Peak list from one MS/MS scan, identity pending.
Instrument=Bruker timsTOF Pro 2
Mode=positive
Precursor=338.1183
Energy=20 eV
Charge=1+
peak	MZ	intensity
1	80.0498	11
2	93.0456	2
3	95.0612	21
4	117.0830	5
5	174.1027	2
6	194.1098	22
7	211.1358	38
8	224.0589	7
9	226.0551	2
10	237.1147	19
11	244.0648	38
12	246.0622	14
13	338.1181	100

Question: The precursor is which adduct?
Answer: [M+H]+
Question: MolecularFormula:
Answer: C15H17ClFN5O
Question: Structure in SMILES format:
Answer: O=C(NCC1CC(F)CN1Cc1cncnc1)c1cc(Cl)c[nH]1
